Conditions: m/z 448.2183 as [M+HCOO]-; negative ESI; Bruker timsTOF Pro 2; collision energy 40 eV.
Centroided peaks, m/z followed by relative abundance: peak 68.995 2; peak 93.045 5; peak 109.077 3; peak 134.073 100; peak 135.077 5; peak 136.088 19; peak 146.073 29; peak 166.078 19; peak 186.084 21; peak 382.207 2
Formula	C18H28F3N5O2
Smiles	CC(C)C(=O)N1CCC(NC(=O)NC(c2c(C)nn(C)c2C)C(F)(F)F)CC1
